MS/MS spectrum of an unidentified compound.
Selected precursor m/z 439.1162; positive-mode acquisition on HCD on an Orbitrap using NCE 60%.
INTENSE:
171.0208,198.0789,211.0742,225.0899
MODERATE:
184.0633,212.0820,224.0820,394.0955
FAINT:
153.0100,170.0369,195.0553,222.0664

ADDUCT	[M+H]+
NEUTRAL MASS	438.1095
PRECURSOR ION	C22H20ClN4O4+
FRAGMENTS	394.0955 C21H17ClN3O3+; 224.0820 C13H10N3O+; 222.0664 C13H8N3O+; 212.0820 C12H10N3O+; 171.0208 C8H8ClO2+
NEUTRAL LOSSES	CH3NO (formamide (or NH3 + CO)) to 394.0955
FORMULA	C22H19ClN4O4
RDBE	15
GROUPS	amide; methoxy; aniline nitrogen; benzene ring; pyridine; aryl chloride
SMILES	COc1cc(CNc2cccc(-c3nc4ncccc4o3)c2)cc(Cl)c1OCC(N)=O
NAME	2-{2-chloro-6-methoxy-4-[(3-[1,3]oxazolo[4,5-b]pyridin-2-ylanilino)methyl]phenoxy}acetamide
